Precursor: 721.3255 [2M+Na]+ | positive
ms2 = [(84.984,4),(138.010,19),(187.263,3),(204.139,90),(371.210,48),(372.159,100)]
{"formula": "C15H23N7OS", "precursor_ion": "C30H46N14NaO2S2+", "fragments": "138.010 C3H5N3NaS+", "groups": "amide; tertiary amine; piperidine", "name": "2-{3-[(3,5-dimethyl-1H-1,2,4-triazol-1-yl)methyl]piperidin-1-yl}-N-(5-methyl-1,3,4-thiadiazol-2-yl)acetamide", "smiles": "Cc1nnc(NC(=O)CN2CCCC(Cn3nc(C)nc3C)C2)s1", "instrument": "Bruker timsTOF Pro 2", "collision_energy": "60 eV", "ccs": "258.8"}
